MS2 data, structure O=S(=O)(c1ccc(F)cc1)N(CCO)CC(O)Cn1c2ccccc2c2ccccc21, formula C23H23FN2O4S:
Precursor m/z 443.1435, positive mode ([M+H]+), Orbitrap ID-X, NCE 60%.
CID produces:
peak_list <- data.frame(mzs = c(56.049, 58.065, 82.065, 86.060, 100.076, 104.070, 113.040, 123.035, 158.991, 167.073, 180.081, 181.088, 191.073, 204.081, 206.096),
  intensities = c(26, 3, 4, 12, 4, 6, 3, 7, 8, 23, 100, 21, 3, 4, 16))
